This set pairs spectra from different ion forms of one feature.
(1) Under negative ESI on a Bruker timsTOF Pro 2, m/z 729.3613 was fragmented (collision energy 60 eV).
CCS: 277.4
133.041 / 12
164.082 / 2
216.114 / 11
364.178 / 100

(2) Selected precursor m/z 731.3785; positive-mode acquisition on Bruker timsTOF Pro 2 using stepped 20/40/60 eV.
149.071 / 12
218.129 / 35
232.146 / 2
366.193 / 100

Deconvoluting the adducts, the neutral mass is 365.1843 from 729.3613 as [2M-H]-; 365.1856 from 731.3785 as [2M+H]+.
formula	C20H23N5O2
fragments	from the [2M+H]+ precursor, 366.193 C20H24N5O2+; 218.129 C12H16N3O+; 149.071 C8H9N2O+
name	1-[1-(4,5,6,7-tetrahydro-2H-indazole-3-carbonyl)piperidin-4-yl]-2,3-dihydro-1H-1,3-benzodiazol-2-one
smiles	O=C(c1[nH]nc2c1CCCC2)N1CCC(n2c(=O)[nH]c3ccccc32)CC1
